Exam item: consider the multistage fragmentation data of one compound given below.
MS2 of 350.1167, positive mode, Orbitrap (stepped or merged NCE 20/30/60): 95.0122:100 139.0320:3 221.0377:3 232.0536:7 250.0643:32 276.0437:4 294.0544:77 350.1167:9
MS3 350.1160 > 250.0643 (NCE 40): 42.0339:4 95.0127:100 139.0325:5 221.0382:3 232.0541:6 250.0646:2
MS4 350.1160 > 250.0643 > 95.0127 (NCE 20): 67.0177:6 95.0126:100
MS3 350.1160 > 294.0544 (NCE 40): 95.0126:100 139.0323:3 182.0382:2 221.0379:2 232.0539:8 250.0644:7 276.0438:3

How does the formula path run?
C16H20N3O4S+ -(C5H8O2)-> C11H12N3O2S+ -(C6H9N3S)-> C5H3O2+
C16H20N3O4S+ -(C4H8)-> C12H12N3O4S+
adduct: [M+H]+
formula: C16H19N3O4S
smiles: CC(C)(C)OC(=O)N1CCc2nc(NC(=O)c3ccoc3)sc2C1
